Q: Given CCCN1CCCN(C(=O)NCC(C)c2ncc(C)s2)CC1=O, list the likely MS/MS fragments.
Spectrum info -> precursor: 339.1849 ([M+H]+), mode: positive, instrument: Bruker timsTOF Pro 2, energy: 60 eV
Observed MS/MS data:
{[73.011, 125] | [86.097, 29] | [100.022, 43] | [112.022, 263] | [126.038, 298] | [127.046, 328] | [140.053, 999] | [183.059, 104]}
Ion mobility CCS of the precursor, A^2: 177.3
